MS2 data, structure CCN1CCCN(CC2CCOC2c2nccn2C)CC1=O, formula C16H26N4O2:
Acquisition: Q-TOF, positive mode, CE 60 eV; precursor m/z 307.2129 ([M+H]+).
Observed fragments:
strong (>30%): 84.0817 [C5H10N+]
medium (5-30%): 165.1030 [C9H13N2O+] 135.0921 [C8H11N2+] 134.0841 [C8H10N2+] 133.0765 [C8H9N2+] 126.0919 [C7H12NO+] 98.0972 [C6H12N+] 86.0973 [C5H12N+] 83.0611 [C4H7N2+] 83.0501 [C5H7O+] 82.0660 [C5H8N+] 72.0818 [C4H10N+] 70.0663 [C4H8N+]
weak (<5%): 147.0922 [C9H11N2+] 127.1237 [C7H15N2+] 120.0688 [C7H8N2+] 111.0556 [C5H7N2O+] 96.0815 [C6H10N+] 95.0608 [C5H7N2+] 68.0508 [C4H6N+]
CCS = 168.3
